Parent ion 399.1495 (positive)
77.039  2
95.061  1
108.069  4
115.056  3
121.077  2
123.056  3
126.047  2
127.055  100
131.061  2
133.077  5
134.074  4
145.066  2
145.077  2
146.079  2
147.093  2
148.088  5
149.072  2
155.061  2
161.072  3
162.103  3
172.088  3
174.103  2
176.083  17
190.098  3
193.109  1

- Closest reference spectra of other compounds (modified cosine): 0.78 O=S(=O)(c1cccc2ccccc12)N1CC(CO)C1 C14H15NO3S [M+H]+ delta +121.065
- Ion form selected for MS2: [M+H]+
- Based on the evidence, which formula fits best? C20H22N4O3S
- SMILES: Cn1cc(C(N)=O)c(C2CCCN(S(=O)(=O)c3cccc4ccccc34)C2)n1
- Instrument: Bruker timsTOF Pro 2
- Energy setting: 60 eV
- CCS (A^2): 191.0
